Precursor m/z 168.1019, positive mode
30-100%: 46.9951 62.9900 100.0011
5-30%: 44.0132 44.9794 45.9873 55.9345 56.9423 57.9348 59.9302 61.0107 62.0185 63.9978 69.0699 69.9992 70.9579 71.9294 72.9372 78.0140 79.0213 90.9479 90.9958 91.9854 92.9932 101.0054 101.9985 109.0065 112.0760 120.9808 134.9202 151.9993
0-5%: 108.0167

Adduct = [M+H-H2O]+
Neutral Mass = 185.1052
Formula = C9H15NO3
Instrument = Orbitrap ID-X
Collision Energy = 60% (normalized)
